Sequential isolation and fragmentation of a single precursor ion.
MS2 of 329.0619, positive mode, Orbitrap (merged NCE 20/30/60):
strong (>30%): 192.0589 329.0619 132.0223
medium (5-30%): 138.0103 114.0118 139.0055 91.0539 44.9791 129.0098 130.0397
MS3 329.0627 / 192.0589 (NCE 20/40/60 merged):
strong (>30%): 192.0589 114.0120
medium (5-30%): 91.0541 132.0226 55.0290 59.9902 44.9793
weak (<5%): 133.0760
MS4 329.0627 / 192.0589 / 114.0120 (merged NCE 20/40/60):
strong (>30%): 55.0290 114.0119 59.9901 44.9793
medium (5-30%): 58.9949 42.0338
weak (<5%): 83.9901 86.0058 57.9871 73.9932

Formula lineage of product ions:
C16H14ClN4S+, minus C7H4ClN gives C9H10N3S+, minus C6H6 gives C3H4N3S+
{"adduct": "[M+H]+", "formula": "C16H13ClN4S", "smiles": "Clc1ccccc1C1Nn2c(Cc3ccccc3)nnc2S1", "name": "3-benzyl-6-(2-chlorophenyl)-5,6-dihydro[1,2,4]triazolo[3,4-b][1,3,4]thiadiazole"}
